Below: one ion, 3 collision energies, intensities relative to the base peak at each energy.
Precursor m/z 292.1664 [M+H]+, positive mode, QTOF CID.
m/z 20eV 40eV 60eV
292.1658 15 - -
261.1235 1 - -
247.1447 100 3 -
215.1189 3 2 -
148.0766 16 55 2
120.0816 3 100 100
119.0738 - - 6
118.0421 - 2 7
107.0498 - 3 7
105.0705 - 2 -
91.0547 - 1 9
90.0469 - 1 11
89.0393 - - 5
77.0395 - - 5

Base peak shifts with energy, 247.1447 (C14H19N2O2+) first, then 120.0816 (C8H10N+) at the top of the ramp.
Question: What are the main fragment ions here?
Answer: 247.1447 C14H19N2O2+; 148.0766 C9H10NO+; 120.0816 C8H10N+; 90.0469 C7H6+
Question: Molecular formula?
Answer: C15H21N3O3
Question: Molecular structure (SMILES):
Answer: CNC(=O)c1ccc(CN2CC(OC)CC2C(N)=O)cc1
